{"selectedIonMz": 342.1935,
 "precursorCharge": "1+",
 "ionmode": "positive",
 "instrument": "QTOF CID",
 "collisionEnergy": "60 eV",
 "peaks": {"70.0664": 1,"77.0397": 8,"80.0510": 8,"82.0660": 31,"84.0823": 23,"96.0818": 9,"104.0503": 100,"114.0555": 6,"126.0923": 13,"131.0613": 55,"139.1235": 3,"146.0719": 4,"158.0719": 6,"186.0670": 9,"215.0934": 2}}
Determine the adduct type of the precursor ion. [M+H]+
Precursor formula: C18H24N5O2+
Formula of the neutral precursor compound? C18H23N5O2
Proposed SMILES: CC(=O)N(C)C1CCN(C(=O)Cn2cnc(-c3ccccc3)n2)CC1
